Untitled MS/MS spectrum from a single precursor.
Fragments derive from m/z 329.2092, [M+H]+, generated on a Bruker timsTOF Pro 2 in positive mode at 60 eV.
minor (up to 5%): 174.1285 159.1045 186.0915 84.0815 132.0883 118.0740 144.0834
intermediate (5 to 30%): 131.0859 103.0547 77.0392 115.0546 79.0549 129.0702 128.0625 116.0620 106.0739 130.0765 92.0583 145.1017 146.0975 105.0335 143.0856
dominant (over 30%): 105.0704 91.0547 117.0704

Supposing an [M+H]+ ion, M works out to 329.2092 - 1.0073 = 328.2019 Da.
10 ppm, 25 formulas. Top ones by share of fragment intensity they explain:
C14H25FN6O2 -1.2 ppm, 89%
C17H24N6O +2.3 ppm, 94%
C15H29N4O2P -2.7 ppm, 88%
C21H28O3 -5.9 ppm, 88%
Final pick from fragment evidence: C17H24N6O, at +2.3 ppm, RDBE 9.
Assigned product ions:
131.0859 C10H11+, loss of C7H14N6O
117.0704 C9H9+, loss of C8H16N6O
105.0704 C8H9+, loss of C9H16N6O
103.0547 C8H7+, loss of C9H18N6O
91.0547 C7H7+, loss of C10H18N6O
Bond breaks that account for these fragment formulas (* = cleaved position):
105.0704 *C(*)(C)c1ccccc1
103.0547 *C(*)(C)c1ccccc1
So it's c1(C2(C)CCCN(C(=O)NCc3nnn(C)n3)CC2)ccccc1, which fits C17H24N6O.
